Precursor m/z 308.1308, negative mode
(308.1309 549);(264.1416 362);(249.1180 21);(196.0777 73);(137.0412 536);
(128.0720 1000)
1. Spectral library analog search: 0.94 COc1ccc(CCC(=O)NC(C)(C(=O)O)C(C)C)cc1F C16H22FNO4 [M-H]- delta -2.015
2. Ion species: [M-H]-
3. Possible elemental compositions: C16H20FNO4 (+1.4 ppm), C6H19ClF3N9 (-7.5 ppm), C9H23N7OS2 (-8.0 ppm), C13H24FNO4S (-9.5 ppm); 30 CHNOPSFCl formulas within 10 ppm
4. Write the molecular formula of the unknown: C16H20FNO4
5. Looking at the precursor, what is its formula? C16H19FNO4-
6. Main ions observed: 264.1416 C15H19FNO2-; 196.0777 C10H11FNO2-; 137.0412 C8H6FO-; 128.0720 C6H10NO2-
7. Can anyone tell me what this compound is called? 1-[3-(3-fluoro-4-methoxyphenyl)propanoyl]piperidine-3-carboxylic acid
8. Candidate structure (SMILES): COc1ccc(CCC(=O)N2CCCC(C(=O)O)C2)cc1F
9. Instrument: Bruker timsTOF Pro 2
10. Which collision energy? 20/40/60 eV combined
11. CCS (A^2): 172.8
